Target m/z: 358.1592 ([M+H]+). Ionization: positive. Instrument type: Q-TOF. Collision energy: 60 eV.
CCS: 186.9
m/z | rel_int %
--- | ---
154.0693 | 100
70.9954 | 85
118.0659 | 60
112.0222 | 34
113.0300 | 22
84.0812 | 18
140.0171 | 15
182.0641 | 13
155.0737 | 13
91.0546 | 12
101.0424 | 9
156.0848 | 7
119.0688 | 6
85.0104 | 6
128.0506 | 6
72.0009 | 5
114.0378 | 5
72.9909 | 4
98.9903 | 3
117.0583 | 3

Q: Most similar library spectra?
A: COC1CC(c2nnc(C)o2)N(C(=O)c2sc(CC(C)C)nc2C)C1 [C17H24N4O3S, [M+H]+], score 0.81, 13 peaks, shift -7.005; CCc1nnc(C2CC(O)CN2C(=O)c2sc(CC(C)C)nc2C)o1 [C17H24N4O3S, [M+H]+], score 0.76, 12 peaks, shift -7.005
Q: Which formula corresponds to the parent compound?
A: C19H23N3O2S
Q: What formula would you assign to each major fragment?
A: 154.0693 C8H12NS+; 140.0171 C6H6NOS+; 118.0659 C8H8N+; 113.0300 C5H7NS+; 112.0222 C5H6NS+
Q: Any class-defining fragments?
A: 91.0546 = benzyl/tropylium
Q: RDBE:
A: 10
Q: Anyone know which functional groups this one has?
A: amide, benzene ring, thiazole
Q: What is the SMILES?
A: CNC(=O)C1Cc2ccccc2N1C(=O)c1sc(CC(C)C)nc1C
